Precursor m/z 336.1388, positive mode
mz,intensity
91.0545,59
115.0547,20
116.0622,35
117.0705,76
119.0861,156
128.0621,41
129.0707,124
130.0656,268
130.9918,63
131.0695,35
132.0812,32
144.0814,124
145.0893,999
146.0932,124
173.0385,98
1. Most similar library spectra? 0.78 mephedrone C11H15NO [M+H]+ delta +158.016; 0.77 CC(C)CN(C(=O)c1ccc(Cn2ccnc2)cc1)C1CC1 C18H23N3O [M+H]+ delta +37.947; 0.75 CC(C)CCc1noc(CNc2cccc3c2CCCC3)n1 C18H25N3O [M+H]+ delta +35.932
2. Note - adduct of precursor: [M+H]+
3. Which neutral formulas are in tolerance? C16H19ClFN5 (+0.7 ppm), C9H21N9OS2 (+1.4 ppm), C16H21N3O3S (+3.5 ppm), C14H23FNO5P (+5.2 ppm); 57 CHNOPSFCl formulas within 10 ppm
4. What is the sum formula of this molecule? C16H21N3O3S
5. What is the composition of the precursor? C16H22N3O3S+
6. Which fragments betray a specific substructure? 91.0545 = benzyl/tropylium
7. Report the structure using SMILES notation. CC(C)n1cnc(S(=O)(=O)N2CCc3ccccc3C2CO)c1
8. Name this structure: (2-{[1-(propan-2-yl)-1H-imidazol-4-yl]sulfonyl}-1,2,3,4-tetrahydroisoquinolin-1-yl)methanol
9. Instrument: Bruker timsTOF Pro 2
10. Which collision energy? 40 eV
11. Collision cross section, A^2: 178.9
